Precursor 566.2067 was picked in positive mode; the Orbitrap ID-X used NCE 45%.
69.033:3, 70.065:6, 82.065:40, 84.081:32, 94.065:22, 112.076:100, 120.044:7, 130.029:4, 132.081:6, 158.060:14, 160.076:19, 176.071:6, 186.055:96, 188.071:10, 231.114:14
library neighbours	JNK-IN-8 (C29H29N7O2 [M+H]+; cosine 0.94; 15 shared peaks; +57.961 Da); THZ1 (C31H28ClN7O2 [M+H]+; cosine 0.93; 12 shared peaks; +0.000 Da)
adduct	[M+H]+
formula	C31H28ClN7O2
fragments	186.055 C11H8NO2+; 112.076 C6H10NO+; 94.065 C6H8N+; 84.081 C5H10N+; 82.065 C5H8N+
smiles	CN(C)CC=CC(=O)Nc1cccc(C(=O)Nc2cccc(Nc3ncc(Cl)c(-c4c[nH]c5ccccc45)n3)c2)c1
name	THZ2
